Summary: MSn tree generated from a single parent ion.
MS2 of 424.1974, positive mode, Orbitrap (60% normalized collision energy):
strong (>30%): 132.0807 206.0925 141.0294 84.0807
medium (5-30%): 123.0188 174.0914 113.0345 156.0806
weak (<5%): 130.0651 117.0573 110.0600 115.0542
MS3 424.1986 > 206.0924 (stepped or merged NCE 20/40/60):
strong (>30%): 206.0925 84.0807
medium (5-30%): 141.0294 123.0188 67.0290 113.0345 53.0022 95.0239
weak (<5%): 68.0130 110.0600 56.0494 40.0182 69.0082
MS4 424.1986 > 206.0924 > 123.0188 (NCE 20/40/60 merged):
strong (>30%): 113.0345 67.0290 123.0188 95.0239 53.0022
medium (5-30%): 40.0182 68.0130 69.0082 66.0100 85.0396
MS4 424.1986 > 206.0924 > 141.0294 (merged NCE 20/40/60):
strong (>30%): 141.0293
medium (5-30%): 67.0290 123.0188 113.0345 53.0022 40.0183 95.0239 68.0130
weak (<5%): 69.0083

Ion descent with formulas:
C22H26N5O4+ -(C12H14N2O2)-> C10H12N3O2+ -(C5H9N)-> C5H3N2O2+
Question: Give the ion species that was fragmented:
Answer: [M+H]+
Question: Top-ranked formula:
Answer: C22H25N5O4
Question: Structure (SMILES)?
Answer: CC(=O)N1CCC(NC(=O)C2CCCCN2C(=O)c2ccc(=O)[nH]n2)c2ccccc21
